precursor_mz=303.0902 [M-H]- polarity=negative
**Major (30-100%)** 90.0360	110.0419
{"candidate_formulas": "C14H13FN4O3 (+1.0 ppm), C10H17F4N2O2P (+3.6 ppm), C10H21FO7S (-5.7 ppm), C8H18ClFN4O5 (+8.2 ppm); 53 CHNOPSFCl formulas within 10 ppm", "formula": "C14H13FN4O3", "precursor_ion": "C14H12FN4O3-", "fragments": "110.0419 C6H5FN-", "smiles": "O=C(NCc1nc(C2CC2)no1)C(=O)Nc1cccc(F)c1", "instrument": "Bruker timsTOF Pro 2", "collision_energy": "60 eV", "ccs": "177.3"}
